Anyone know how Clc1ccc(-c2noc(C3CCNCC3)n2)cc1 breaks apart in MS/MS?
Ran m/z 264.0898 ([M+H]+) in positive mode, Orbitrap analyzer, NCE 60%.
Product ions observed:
<peaks>
(42.034 0.18) C2H4N+,
(53.038 0.03) C4H5+,
(55.054 0.74) C4H7+,
(56.049 1.00) C3H6N+,
(57.070 0.03) C4H9+,
(67.054 0.16) C5H7+,
(68.049 0.14) C4H6N+,
(69.033 0.06),
(77.038 0.03) C6H5+,
(82.065 0.07) C5H8N+,
(84.044 0.04),
(84.080 0.85) C5H10N+,
(93.057 0.04),
(94.065 0.43),
(95.049 0.11),
(112.075 0.10)
</peaks>
